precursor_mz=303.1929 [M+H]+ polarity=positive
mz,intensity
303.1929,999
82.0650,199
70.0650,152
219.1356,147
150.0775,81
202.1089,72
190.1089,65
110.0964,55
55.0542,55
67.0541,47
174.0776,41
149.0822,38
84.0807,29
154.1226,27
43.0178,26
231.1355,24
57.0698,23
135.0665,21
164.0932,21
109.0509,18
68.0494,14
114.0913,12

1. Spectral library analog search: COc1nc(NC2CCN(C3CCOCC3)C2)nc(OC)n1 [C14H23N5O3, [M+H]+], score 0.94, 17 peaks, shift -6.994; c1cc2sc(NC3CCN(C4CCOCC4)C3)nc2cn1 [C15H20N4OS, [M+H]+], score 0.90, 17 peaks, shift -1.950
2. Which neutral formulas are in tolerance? C15H22N6O (+0.4 ppm), C17H25F3O (-0.4 ppm), C12H23FN6O2 (-3.4 ppm), C10H22F4N6 (+4.7 ppm); 9 CHNOPSFCl formulas within 5 ppm
3. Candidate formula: C15H22N6O
4. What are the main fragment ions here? 219.1356 C10H15N6+, 82.0650 C5H8N+, 70.0650 C4H8N+
5. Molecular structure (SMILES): Cc1nnc2c(NC3CCN(C4CCOCC4)C3)nccn12
6. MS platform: Orbitrap ID-X
7. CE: merged NCE 20/45/60
